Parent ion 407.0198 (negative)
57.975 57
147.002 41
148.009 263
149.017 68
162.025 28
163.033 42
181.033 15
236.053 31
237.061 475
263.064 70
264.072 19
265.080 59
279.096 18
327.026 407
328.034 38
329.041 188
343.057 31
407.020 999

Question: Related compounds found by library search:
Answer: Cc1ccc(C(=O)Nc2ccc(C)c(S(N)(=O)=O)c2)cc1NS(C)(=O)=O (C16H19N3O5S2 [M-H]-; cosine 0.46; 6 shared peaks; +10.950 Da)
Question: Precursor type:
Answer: [M-H]-
Question: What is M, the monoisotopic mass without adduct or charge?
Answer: 408.0272
Question: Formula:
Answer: C17H16N2O4S3
Question: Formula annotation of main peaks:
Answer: 329.041 C16H13N2O2S2-, 327.026 C16H11N2O2S2-, 148.009 C7H4N2S-
Question: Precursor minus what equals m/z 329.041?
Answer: CH2O2S
Question: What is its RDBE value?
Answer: 11
Question: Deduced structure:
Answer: CS(=O)(=O)c1nc2ccc(NS(=O)(=O)c3ccc4c(c3)CCC4)cc2s1
Question: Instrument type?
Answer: Orbitrap ID-X
Question: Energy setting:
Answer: stepped or merged NCE 20/60
